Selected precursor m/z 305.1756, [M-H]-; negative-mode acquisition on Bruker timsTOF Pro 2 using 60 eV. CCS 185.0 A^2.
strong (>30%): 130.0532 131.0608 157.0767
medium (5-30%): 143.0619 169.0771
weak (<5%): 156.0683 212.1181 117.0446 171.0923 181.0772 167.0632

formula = C19H22N4
groups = tertiary amine, benzene ring, pyridine, piperidine, imidazole
smiles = c1ccc2[nH]c(CC3CCN(Cc4ccncc4)CC3)nc2c1
